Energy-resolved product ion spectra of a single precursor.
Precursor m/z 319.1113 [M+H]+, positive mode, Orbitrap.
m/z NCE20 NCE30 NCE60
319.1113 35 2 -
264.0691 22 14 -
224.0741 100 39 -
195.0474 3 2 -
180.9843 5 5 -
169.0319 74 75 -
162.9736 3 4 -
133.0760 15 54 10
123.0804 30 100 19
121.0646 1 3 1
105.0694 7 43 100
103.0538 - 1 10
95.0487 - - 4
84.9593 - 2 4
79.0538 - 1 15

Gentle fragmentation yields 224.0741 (C11H14NO2S+) as the main ion, while stronger fragmentation makes 105.0694 (C8H9+) the main ion.
Proposed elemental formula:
C16H18N2O3S
Structure, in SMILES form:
Cc1ccc(C)c(S(=O)(=O)N2CC(Oc3ccncc3)C2)c1
